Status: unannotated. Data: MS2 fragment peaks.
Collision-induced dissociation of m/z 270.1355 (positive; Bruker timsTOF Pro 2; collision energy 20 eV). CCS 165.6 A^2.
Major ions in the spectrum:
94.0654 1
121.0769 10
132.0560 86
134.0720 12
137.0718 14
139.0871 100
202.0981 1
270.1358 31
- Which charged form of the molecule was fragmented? [M+H]+
- What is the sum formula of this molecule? C14H15N5O
- Detected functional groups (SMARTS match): nitrile, pyridine, pyrazole
- Canonical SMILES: C1(c2cn[nH]c2)OCCC1CNc1cnccc1C#N
